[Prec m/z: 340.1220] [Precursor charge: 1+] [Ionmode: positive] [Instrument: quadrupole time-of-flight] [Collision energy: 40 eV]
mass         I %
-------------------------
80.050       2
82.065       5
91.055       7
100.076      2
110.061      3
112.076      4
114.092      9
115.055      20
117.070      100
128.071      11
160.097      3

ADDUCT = [M+H]+
FORMULA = C16H21NO5S
FRAGMENTS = 160.097 C7H14NO3+; 128.071 C6H10NO2+; 117.070 C9H9+; 115.055 C9H7+; 114.092 C6H12NO+; 112.076 C6H10NO+; 91.055 C7H7+; 82.065 C5H8N+
DIAGNOSTIC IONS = 91.055 = benzyl/tropylium
SMILES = c12ccccc1CC(S(=O)(=O)N1CCCC(OC)(C(=O)O)C1)C2
